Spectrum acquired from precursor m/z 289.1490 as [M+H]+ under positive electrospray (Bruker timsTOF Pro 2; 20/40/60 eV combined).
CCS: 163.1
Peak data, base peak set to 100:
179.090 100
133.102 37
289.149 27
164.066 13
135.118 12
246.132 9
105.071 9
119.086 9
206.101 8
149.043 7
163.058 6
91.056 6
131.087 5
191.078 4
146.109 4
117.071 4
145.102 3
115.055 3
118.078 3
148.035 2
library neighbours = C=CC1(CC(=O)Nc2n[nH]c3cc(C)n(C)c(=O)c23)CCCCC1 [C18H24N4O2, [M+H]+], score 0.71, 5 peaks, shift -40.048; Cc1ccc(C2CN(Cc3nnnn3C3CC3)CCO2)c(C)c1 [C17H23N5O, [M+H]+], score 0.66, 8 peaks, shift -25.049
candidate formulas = C15H20N4S (+3.0 ppm), C9H22F2N4O2S (-5.0 ppm), C14H24O4S (+7.6 ppm); 19 CHNOPSFCl formulas within 10 ppm
formula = C15H20N4S
fragments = 179.090 C11H15S+; 164.066 C10H12S+; 163.058 C10H11S+; 149.043 C9H9S+; 135.118 C10H15+; 133.102 C10H13+; 131.087 C10H11+; 119.086 C9H11+
rdbe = 8
smiles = Cc1cc(C)c(C)c(SCc2nnnn2C2CC2)c1C
name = 1-cyclopropyl-5-{[(2,3,5,6-tetramethylphenyl)sulfanyl]methyl}-1H-1,2,3,4-tetrazole
